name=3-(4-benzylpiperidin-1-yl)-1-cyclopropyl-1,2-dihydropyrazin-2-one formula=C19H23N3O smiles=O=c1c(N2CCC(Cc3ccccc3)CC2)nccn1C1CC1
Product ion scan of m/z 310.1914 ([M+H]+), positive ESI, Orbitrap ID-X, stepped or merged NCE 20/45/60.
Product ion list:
ABUNDANT: 310.189. LESS ABUNDANT: 70.065, 82.065, 55.054, 67.054, 110.096. LOW ABUNDANCE: 135.080, 150.102, 84.080.
